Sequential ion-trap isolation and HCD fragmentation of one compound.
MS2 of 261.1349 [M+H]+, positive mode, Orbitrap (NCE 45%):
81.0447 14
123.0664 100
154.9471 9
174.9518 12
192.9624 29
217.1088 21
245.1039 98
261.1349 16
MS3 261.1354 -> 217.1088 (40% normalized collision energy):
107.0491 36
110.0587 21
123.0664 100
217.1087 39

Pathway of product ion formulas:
C13H17N4O2+ -(C2H4O)-> C11H13N4O+
Provide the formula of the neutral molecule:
C13H16N4O2
Molecular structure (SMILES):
O(C)c1cc(Cc2cnc(N)nc2N)ccc1OC
Known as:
Diaveridine
